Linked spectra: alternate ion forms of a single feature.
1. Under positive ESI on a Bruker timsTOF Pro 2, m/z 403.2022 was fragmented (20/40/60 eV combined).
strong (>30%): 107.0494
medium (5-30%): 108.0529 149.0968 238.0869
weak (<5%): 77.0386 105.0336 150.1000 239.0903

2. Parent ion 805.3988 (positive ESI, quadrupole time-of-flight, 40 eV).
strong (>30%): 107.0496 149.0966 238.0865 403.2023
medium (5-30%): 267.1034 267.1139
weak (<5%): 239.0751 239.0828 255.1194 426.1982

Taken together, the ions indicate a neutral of 402.1949 from 403.2022 as [M+H]+; 402.1958 from 805.3988 as [2M+H]+.
Question: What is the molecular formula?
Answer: C25H26N2O3
Question: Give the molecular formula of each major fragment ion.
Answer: from the [M+H]+ precursor, 238.0869 C15H12NO2+, 149.0968 C10H13O+, 107.0494 C7H7O+, 105.0336 C7H5O+, 77.0386 C6H5+
Question: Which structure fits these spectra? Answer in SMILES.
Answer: Cc1ccc(C(=O)NCc2ccc(OC(C)C)cc2)cc1NC(=O)c1ccccc1
Question: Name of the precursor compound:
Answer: 3-benzamido-4-methyl-N-{[4-(propan-2-yloxy)phenyl]methyl}benzamide
